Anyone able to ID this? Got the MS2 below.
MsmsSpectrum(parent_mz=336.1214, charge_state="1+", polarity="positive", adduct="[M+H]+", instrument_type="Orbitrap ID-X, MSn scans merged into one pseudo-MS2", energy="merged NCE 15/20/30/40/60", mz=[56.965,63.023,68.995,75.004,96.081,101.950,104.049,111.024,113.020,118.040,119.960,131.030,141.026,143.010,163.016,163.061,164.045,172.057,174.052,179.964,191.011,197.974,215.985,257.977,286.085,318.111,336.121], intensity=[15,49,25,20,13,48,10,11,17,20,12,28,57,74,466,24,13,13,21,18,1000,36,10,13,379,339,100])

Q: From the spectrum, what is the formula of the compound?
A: C15H17F4NO3
Q: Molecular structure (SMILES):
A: COCC1(O)CCN(C(=O)c2cc(C(F)(F)F)ccc2F)CC1
